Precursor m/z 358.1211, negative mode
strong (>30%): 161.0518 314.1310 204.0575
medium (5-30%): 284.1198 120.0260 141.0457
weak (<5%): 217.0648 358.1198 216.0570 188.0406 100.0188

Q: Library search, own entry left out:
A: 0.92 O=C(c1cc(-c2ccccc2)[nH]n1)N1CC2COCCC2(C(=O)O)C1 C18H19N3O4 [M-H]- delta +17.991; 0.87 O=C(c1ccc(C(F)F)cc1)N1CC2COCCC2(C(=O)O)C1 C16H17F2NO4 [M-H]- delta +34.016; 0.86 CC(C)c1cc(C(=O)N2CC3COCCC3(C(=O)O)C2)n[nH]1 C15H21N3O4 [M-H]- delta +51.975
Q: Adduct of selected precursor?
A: [M-H]-
Q: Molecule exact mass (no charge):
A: 359.1281
Q: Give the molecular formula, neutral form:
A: C18H18FN3O4
Q: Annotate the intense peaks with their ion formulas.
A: 314.1310 C17H17FN3O2-, 204.0575 C10H7FN3O-, 161.0518 C9H6FN2-
Q: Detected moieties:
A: carboxylic acid, amide, benzene ring, pyrrolidine, pyrazole, aryl fluoride
Q: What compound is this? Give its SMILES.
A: O=C(c1cc(-c2ccc(F)cc2)[nH]n1)N1CC2COCCC2(C(=O)O)C1
Q: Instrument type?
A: Bruker timsTOF Pro 2
Q: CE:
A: 40 eV
Q: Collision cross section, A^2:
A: 186.0
